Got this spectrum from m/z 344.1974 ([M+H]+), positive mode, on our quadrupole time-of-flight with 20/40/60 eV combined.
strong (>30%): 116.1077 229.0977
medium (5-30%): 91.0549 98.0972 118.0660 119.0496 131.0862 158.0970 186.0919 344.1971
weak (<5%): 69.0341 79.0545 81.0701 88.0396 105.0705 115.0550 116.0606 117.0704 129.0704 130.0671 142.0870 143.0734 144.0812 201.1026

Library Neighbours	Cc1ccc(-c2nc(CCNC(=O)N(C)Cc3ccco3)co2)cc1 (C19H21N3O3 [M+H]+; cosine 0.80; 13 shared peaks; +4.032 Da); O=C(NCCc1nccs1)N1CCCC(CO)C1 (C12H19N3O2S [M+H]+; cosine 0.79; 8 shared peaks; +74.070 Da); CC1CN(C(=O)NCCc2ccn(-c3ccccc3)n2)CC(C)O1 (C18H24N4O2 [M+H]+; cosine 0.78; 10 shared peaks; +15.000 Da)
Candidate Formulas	C19H25N3O3 (+1.5 ppm), C16H29ClF3NO (+3.3 ppm), C18H30ClNO3 (-3.8 ppm), C14H23F2N7O (-9.0 ppm); 39 CHNOPSFCl formulas within 10 ppm
Formula	C19H25N3O3
Smiles	Cc1ccc(-c2nc(CCNC(=O)N3CCCC(CO)C3)co2)cc1
Name	3-(hydroxymethyl)-N-{2-[2-(4-methylphenyl)-1,3-oxazol-4-yl]ethyl}piperidine-1-carboxamide
